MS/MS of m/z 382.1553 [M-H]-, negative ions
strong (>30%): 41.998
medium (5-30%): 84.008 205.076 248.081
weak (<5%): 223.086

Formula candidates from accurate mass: C17H18FN9O (+1.9 ppm), C24H21N3O2 (-2.1 ppm), C11H20F3N9O3 (-4.0 ppm); 42 CHNOPSFCl formulas within 5 ppm
Provide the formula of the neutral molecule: C24H21N3O2
Notes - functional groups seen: amide; alcohol; benzene ring; pyridine
Give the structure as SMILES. O=C(NC(CO)Cc1ccccc1)c1cc(-c2ccccn2)nc2ccccc12
Which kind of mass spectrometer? Orbitrap ID-X
Collision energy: 30% (normalized)
